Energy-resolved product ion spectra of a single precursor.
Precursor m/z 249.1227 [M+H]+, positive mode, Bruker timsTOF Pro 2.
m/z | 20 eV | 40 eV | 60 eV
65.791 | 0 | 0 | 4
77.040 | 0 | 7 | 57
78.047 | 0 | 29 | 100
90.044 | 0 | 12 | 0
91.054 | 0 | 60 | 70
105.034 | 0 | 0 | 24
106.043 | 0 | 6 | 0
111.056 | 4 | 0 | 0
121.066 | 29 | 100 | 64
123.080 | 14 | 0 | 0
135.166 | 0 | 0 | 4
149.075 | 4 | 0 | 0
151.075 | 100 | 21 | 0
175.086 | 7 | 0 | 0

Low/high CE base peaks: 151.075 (C9H11O2+) / 78.047 (C6H6+).
Question: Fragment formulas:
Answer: 151.075 C9H11O2+; 123.080 C8H11O+; 121.066 C8H9O+; 105.034 C7H5O+; 91.054 C7H7+; 78.047 C6H6+; 77.040 C6H5+
Question: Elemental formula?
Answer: C13H16N2O3
Question: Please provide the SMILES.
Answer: COc1ccc(OC)cc1CNc1cc(C)on1
